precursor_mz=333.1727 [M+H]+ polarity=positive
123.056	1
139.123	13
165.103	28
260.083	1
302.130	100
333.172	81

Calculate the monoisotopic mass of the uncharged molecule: 332.1649. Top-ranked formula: C17H21FN4O2. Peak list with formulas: 302.130 C16H17FN3O2+; 165.103 C9H13N2O+; 139.123 C8H15N2+. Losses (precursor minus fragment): CH5N (methylamine) to 302.130. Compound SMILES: CCCn1nc(C)c(C(=O)Nc2ccc(F)c(C(=O)NC)c2)c1C. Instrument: Bruker timsTOF Pro 2. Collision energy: 20 eV. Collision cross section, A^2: 175.1.
